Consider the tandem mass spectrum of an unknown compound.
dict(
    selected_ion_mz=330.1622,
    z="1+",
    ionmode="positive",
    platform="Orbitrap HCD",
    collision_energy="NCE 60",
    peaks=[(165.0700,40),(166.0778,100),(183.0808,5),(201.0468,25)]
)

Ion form [M+H]+; neutral M computed as 330.1622 - 1.0073 = 329.1549.
Accurate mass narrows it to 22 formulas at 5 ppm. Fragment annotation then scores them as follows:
C20H24ClNO +0.9 ppm, 100%
C19H24NO2P +1.4 ppm, 100%
C10H27N5O3S2 -1.8 ppm, 100%
C12H28ClN3O3S +2.8 ppm, 100%
C18H20FN3O2 +2.9 ppm, 100%
C20H24ClNO and C19H24NO2P tie on the fragments. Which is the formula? C20H24ClNO (+0.9 ppm, RDBE 9).
Formulas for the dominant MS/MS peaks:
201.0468 C13H10Cl+, loss of C7H15NO
183.0808 C13H11O+, loss of C7H14ClN
166.0778 C13H10+, loss of C7H15ClNO
165.0700 C13H9+, loss of C7H16ClNO
The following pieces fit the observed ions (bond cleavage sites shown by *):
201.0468 *C(c1ccccc1)c1ccc(Cl)cc1
183.0808 *OC(c1ccccc1)c1ccc(*)cc1
166.0778 *c1ccc(C(*)c2ccccc2)cc1
165.0700 *c1ccc(C(*)c2ccccc2)cc1
Identified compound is cloperastine; C20H24ClNO; Clc1ccc(C(OCCN2CCCCC2)c2ccccc2)cc1
